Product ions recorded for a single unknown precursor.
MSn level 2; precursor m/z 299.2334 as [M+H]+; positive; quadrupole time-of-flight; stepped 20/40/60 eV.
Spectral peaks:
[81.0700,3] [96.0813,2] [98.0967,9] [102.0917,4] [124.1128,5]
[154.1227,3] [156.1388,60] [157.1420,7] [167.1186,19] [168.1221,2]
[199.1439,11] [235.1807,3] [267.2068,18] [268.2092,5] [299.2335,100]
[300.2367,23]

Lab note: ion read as [M+H]+, so M = 299.2334 - 1.0073 = 298.2261 Da.
Candidates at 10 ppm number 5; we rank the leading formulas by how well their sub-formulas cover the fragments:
C16H30N2O3 +1.6 ppm, 77%
C9H27FN8O2 +6.8 ppm, 20%
C14H27FN6 -6.7 ppm, 12%
C14H29F3N2O +9.8 ppm, 2%
Final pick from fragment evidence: C16H30N2O3, at +1.6 ppm, RDBE 3.
Breaking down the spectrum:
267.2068 C15H27N2O2+, loss of methanol (CH4O)
199.1439 C10H19N2O2+, loss of C6H12O
167.1186 C9H15N2O+, loss of C7H16O2
156.1388 C9H18NO+, loss of C7H13NO2
98.0967 C6H12N+, loss of C10H19NO3
Matched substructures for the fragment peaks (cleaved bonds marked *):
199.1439 *C(=O)NCC1CCN(CCOC)CC1
156.1388 *CC1CCN(CCOC)CC1
The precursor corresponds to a C16H30N2O3 species with structure COCCN1CCC(CNC(=O)CC2(OC)CCC2)CC1.
